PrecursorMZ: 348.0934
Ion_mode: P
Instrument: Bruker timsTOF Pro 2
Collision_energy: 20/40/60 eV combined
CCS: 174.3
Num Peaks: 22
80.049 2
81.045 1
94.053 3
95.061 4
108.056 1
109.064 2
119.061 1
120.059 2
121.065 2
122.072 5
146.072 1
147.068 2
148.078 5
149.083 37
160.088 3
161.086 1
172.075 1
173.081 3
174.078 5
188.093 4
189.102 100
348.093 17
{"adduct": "[M+H]+", "neutral_mass": "347.0852", "precursor_ion": "C15H15FN5O2S+", "fragments": "188.093 C9H10N5+, 95.061 C5H7N2+", "formula": "C15H14FN5O2S", "rdbe": "11", "groups": "aniline nitrogen, sulfonamide, benzene ring, pyrazole, aryl fluoride", "smiles": "Cc1ccc(-n2nc(C)cc2NS(=O)(=O)c2ccc(F)cc2)nn1", "name": "4-fluoro-N-[3-methyl-1-(6-methylpyridazin-3-yl)-1H-pyrazol-5-yl]benzene-1-sulfonamide"}
